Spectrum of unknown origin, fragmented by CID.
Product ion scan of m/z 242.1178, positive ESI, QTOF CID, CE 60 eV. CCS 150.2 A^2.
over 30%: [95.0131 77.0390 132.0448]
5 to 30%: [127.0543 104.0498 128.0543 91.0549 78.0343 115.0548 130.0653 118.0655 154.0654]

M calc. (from [M+H]+): 242.1178 - 1.0073 = 241.1105 Da
Considering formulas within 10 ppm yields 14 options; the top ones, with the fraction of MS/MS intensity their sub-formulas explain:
C7H17ClFN5O -0.2 ppm, 40%
C15H15NO2 +1.0 ppm, 95%
C12H16FNO3 -3.7 ppm, 68%
C10H16ClN5 +4.6 ppm, 42%
C8H12FN7O +7.4 ppm, 57%
Formula C15H15NO2 matches the most product ion signal (+1.0 ppm, 9 rings plus double bonds).
So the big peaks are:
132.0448 C8H6NO+, loss of C7H10O
127.0543 C10H7+, loss of C5H9NO2
104.0498 C7H6N+, loss of C8H10O2
95.0131 C5H3O2+, loss of C10H13N
77.0390 C6H5+, loss of C9H11NO2; phenyl
Note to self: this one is O=C(c1ccco1)N1CCCCc2ccccc21, C15H15NO2.
